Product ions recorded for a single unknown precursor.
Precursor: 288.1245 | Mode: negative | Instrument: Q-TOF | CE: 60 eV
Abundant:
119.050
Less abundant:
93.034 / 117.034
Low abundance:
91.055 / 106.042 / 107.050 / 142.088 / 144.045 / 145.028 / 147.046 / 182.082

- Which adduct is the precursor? [M-H]-
- Which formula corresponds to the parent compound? C16H19NO4
- Name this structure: 1-(2,3-dihydro-1-benzofuran-2-amido)cyclohexane-1-carboxylic acid
- What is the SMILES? O=C(NC1(C(=O)O)CCCCC1)C1Cc2ccccc2O1
